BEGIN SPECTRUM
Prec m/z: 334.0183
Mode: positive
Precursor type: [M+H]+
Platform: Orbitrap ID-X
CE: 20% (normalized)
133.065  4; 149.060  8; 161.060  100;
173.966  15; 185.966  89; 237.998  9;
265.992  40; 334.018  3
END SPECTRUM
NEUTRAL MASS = 333.0113
FORMULA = C14H12BrN3O2
FRAGMENTS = 265.992 C10H9BrN3O+; 237.998 C9H9BrN3+; 185.966 C5H5BrN3+; 173.966 C4H5BrN3+; 161.060 C10H9O2+
SMILES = Brc1cnc(NCC(c2ccco2)c2ccco2)nc1
